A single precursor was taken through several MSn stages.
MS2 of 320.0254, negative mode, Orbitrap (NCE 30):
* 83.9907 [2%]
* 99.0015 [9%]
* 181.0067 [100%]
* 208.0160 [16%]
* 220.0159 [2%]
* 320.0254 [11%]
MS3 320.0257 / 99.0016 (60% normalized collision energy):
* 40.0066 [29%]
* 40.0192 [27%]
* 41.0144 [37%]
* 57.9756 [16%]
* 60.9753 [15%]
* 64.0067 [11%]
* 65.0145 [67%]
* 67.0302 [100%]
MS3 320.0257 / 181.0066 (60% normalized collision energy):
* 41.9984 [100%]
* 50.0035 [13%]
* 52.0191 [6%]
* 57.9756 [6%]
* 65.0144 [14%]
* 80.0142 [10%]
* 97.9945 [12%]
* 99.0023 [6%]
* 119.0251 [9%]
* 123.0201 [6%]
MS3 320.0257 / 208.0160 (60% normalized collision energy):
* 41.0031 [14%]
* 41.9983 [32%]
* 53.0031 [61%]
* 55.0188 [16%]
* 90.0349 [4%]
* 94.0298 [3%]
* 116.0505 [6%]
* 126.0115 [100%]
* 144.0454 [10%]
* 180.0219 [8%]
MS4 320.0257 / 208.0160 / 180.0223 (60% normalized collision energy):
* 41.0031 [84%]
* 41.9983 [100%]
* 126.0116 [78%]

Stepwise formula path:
C14H11ClN3O2S-, minus C11H8ClNO2 gives C3H3N2S-
Question: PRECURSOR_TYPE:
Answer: [M-H]-
Question: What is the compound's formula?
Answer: C14H12ClN3O2S
Question: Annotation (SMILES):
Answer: N(C(=O)C1CC(=O)N(c2cccc(Cl)c2)C1)c1nccs1
